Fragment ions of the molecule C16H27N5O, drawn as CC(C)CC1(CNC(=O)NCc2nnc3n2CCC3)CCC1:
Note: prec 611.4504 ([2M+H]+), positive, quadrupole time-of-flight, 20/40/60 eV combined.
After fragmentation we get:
#peak_mz  RA [%]  Annotation
122.0718  6  C6H8N3+
139.0988  36  C6H11N4+
165.0780  20  C7H9N4O+
306.2298  100  C16H28N5O+
Collision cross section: 249.0
